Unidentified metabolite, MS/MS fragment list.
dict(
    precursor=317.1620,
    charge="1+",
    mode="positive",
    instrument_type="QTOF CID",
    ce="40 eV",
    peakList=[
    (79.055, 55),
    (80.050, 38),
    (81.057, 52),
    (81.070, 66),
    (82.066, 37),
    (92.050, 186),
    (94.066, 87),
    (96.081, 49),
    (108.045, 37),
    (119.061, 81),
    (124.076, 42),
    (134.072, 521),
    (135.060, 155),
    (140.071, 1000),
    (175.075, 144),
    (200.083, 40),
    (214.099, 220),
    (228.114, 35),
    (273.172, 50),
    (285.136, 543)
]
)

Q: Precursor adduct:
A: [M+H]+
Q: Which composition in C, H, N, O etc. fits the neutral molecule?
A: C16H20N4O3
Q: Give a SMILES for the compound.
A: COC(=O)N1CCC(Cc2nc(-c3cccc(C)n3)no2)CC1
